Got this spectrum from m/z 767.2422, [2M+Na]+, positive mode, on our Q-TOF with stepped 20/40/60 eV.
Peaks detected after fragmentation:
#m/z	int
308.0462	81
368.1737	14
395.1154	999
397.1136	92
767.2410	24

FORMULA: C18H20N4O3S
FRAGMENTS: 308.0462 C14H11N3NaO2S+
GROUPS: amide; morpholine; thiophene
NAME: N-[3-(morpholine-4-carbonyl)-4,5,6,7-tetrahydro-1-benzothiophen-2-yl]pyrazine-2-carboxamide
SMILES: O=C(Nc1sc2c(c1C(=O)N1CCOCC1)CCCC2)c1cnccn1
